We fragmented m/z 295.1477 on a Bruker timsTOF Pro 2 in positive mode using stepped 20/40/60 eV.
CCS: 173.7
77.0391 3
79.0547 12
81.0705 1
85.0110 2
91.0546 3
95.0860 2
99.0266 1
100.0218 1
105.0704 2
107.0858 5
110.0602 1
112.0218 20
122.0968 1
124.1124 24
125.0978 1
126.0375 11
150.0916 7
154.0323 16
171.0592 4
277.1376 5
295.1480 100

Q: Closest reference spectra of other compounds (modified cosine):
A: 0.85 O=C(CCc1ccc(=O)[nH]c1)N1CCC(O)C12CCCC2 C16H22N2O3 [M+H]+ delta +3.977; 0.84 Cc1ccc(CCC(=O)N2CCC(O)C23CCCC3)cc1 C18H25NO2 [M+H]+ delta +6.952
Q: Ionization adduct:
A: [M+H]+
Q: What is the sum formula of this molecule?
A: C15H22N2O2S
Q: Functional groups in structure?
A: amide; alcohol; pyrrolidine; thiazole
Q: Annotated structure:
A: Cc1ncsc1CCC(=O)N1CCC(O)C12CCCC2
